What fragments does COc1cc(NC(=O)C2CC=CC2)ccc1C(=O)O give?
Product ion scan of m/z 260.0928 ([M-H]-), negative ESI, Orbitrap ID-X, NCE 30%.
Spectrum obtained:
idx	mz	norm. int.	ion
1	260.0937	100	C14H14NO4-
2	216.1038	93	C13H14NO2-
3	122.0614	87	C7H8NO-
4	178.0152	84	C8H4NO4-
5	151.0279	22	C7H5NO3-
6	134.0251	19	C7H4NO2-
7	166.0511	17	C8H8NO3-
